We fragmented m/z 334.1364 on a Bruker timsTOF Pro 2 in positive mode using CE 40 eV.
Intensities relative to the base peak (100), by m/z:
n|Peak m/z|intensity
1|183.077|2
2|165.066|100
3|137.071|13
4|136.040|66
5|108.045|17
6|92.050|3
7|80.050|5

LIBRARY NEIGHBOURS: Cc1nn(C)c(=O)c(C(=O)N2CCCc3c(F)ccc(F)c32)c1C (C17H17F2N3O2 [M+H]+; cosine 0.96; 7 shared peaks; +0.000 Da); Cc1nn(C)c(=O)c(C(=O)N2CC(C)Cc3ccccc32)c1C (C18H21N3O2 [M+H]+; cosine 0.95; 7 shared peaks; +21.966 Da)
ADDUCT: [M+H]+
CANDIDATE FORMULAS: C9H19ClF3N7O (-0.1 ppm), C17H17F2N3O2 (+0.7 ppm), C14H18F3N3O3 (-2.7 ppm); 53 CHNOPSFCl formulas within 10 ppm
FORMULA: C17H17F2N3O2
SMILES: Cc1nn(C)c(=O)c(C(=O)N2CCCc3cc(F)c(F)cc32)c1C
